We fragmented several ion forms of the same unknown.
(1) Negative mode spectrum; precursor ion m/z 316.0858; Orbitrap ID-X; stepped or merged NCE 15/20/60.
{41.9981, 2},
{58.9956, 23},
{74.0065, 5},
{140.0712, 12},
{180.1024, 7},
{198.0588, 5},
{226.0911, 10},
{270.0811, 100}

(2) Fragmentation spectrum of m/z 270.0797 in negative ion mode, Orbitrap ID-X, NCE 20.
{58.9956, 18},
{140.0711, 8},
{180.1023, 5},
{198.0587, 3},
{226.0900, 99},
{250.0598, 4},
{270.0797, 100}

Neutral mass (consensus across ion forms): 271.0876 from 316.0858 as [M+HCOO]-; 271.0870 from 270.0797 as [M-H]-
formula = C12H17NO4S
fragments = from the [M-H]- precursor, 226.0900 C11H16NO2S-; 180.1023 C10H14NO2-; 140.0711 C7H10NO2-; 58.9956 C2H3S-
smiles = O=C(O)C1CC(NC(=O)C2CC3CCC2O3)CS1
